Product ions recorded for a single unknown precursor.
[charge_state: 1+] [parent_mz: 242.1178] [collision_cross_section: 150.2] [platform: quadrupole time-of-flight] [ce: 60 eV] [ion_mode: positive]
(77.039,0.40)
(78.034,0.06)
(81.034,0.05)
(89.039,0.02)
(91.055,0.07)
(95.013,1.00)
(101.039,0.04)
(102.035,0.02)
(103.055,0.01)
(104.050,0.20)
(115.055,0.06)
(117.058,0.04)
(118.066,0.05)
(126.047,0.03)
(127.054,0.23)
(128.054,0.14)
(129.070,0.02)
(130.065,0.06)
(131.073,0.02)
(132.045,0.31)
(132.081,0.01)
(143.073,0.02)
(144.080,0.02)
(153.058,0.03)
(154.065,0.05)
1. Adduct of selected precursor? [M+H]+
2. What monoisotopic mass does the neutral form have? 241.1103
3. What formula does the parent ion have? C15H16NO2+
4. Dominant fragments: 132.045 C8H6NO+, 95.013 C5H3O2+, 77.039 C6H5+
5. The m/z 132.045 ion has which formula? C8H6NO+
6. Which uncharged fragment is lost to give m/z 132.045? C7H10O
7. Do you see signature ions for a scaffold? 91.055 = benzyl/tropylium; 77.039 = phenyl
8. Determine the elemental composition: C15H15NO2
9. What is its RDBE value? 9
10. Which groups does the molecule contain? amide, benzene ring, furan
11. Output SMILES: O=C(c1ccco1)N1CCCCc2ccccc21
